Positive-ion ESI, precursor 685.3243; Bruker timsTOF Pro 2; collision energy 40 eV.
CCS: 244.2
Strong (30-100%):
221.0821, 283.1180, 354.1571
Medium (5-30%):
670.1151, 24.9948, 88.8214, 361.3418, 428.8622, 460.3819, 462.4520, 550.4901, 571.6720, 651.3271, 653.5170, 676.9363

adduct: [2M+Na]+
formula: C21H21N3O
